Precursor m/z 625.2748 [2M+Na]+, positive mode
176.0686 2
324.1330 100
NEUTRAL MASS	301.1426
FORMULA	C16H19N3O3
GROUPS	lactam, methoxy, benzene ring
SMILES	COc1ccccc1-c1noc(C2CCCCN(C)C2=O)n1
INSTRUMENT	Bruker timsTOF Pro 2
COLLISION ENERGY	40 eV
CCS	232.6
